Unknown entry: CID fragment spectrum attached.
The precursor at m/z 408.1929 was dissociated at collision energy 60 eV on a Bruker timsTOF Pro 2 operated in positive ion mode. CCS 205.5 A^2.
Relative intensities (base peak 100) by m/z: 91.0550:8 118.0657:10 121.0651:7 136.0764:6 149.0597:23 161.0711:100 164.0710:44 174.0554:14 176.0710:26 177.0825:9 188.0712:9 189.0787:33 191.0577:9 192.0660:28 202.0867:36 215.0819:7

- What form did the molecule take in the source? [M+H]+
- Molecular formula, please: C23H25N3O4
- Identify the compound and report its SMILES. CCOc1cc2c(cc1NC(=O)CCn1cnc3c(C)cccc3c1=O)OC(C)C2
